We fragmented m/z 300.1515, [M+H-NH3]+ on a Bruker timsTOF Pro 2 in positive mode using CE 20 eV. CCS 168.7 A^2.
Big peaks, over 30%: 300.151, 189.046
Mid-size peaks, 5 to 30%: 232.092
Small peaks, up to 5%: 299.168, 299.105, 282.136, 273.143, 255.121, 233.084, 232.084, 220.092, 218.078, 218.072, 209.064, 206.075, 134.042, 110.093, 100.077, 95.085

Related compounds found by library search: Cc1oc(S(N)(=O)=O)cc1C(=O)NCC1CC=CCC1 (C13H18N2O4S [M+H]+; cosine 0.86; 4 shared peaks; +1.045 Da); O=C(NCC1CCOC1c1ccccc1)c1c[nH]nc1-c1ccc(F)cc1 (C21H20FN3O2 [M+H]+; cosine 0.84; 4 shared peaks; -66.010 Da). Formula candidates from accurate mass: C19H25ClN2 (+0.5 ppm), C9H23ClF2N8 (+1.7 ppm), C17H21FN4O (+2.6 ppm), C11H26ClFN4O3 (+9.6 ppm); 24 CHNOPSFCl formulas within 10 ppm. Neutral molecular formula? C17H21FN4O. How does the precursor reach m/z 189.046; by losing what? C7H13N. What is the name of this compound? 1-{1-[1-(2-fluorophenyl)-1H-pyrazole-3-carbonyl]piperidin-3-yl}ethan-1-amine. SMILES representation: CC(N)C1CCCN(C(=O)c2ccn(-c3ccccc3F)n2)C1.
